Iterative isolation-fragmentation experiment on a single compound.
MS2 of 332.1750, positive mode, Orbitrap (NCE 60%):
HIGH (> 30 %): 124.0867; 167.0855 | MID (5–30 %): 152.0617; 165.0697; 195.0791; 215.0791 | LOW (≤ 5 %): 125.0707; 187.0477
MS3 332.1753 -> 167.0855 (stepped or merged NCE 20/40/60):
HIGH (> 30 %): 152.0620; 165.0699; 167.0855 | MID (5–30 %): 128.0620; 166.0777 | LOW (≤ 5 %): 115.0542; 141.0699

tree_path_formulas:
C21H22N3O+ -(C8H11N3O)-> C13H11+
How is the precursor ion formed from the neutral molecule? [M+H]+
What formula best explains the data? C21H21N3O
Give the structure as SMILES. Cc1cc(C)nc(NC(=O)CC(c2ccccc2)c2ccccc2)n1
